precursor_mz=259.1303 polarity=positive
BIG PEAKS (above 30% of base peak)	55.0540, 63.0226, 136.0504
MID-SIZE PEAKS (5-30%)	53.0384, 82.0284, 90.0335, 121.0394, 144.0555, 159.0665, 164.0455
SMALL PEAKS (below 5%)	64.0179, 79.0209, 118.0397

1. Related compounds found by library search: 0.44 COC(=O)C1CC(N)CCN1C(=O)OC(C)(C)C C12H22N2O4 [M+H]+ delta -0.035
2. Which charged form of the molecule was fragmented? [M+H]+
3. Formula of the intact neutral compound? C12H14N6O
4. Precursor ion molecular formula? C12H15N6O+
5. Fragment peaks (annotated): 90.0335 C6H4N+, 63.0226 C5H3+, 55.0540 C4H7+
6. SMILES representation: CN(C(=O)c1ccc(-c2nn[nH]n2)cn1)C1CCC1
7. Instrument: Orbitrap ID-X
8. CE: NCE 60%
